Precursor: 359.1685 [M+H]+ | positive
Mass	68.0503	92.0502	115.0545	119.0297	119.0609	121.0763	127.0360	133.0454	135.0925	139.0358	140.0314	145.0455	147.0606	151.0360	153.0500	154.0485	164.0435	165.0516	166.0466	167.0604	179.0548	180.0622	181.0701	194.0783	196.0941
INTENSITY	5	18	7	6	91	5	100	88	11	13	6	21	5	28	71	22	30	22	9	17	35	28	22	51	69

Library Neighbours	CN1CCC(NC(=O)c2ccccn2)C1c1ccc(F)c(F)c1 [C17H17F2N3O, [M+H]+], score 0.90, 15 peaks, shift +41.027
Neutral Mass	358.1605
Formula	C19H20F2N4O
Fragments	196.0941 C11H12F2N+; 194.0783 C11H10F2N+; 179.0548 C10H7F2N+; 164.0435 C10H6F2+; 153.0500 C9H7F2+; 151.0360 C9H5F2+; 127.0360 C7H5F2+; 119.0609 C7H7N2+
Groups	amide; tertiary amine; benzene ring; pyrrolidine; pyrimidine; aryl fluoride
Smiles	CN1CCC(NC(=O)c2ccnc(C3CC3)n2)C1c1ccc(F)c(F)c1
Instrument	Bruker timsTOF Pro 2
Collision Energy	60 eV
Ccs	191.3
